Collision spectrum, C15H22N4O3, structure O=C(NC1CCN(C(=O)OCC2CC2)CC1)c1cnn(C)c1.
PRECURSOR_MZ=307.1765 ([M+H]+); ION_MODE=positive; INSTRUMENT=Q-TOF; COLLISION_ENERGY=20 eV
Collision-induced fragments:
# 30-100%
109.040
# 5-30%
127.087 235.119 253.130 307.177 209.140 263.187
# 0-5%
84.081 137.108 192.114 138.128
